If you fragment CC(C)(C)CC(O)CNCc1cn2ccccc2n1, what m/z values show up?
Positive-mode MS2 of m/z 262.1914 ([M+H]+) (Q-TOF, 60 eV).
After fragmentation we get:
```text
• 78.0341 <44>
• 90.0342 <2>
• 105.0455 <100>
• 131.0610 <45>
```
Ion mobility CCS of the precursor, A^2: 165.3
